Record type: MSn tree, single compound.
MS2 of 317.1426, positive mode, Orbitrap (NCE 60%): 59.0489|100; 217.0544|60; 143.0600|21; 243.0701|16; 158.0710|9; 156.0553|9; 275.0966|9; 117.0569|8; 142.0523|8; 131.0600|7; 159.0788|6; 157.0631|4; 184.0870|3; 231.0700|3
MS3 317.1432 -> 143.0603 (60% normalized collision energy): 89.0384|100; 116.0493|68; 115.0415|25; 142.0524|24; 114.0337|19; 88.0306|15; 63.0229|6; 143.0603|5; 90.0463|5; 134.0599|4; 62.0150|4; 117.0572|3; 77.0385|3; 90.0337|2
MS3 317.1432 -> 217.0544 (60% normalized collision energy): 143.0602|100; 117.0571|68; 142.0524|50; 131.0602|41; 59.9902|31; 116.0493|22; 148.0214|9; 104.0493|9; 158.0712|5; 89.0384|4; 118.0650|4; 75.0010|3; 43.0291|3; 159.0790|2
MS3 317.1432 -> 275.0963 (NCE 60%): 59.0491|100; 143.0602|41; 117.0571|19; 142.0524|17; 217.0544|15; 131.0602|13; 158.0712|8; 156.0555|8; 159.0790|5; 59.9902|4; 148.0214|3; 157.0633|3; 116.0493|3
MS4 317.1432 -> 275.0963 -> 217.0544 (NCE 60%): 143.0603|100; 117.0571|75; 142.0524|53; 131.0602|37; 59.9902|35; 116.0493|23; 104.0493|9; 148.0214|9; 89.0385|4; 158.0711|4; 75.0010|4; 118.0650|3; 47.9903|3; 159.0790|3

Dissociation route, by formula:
C16H21N4OS+ -(C6H12O)-> C10H9N4S+
C16H21N4OS+ -(C3H6)-> C13H15N4OS+ -(C3H6O)-> C10H9N4S+
Which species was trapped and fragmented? [M+H]+
MolecularFormula: C16H20N4OS
Resolved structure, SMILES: COCCn1c(SC(C)C)nnc1-c1c[nH]c2ccccc12
